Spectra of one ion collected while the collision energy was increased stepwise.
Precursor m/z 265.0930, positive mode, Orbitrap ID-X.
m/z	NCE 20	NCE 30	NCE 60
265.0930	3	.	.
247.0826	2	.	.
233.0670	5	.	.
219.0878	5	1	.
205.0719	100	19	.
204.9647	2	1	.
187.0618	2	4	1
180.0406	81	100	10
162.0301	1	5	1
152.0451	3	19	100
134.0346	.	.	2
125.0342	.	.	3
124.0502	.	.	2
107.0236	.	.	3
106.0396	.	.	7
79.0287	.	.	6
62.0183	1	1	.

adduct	[M+H]+
fragments	205.0719 C9H9N4O2+
formula	C11H12N4O4
smiles	N(C(=O)c1ccc2[nH]c(=O)[nH]c2n1)C(C)C(=O)OC
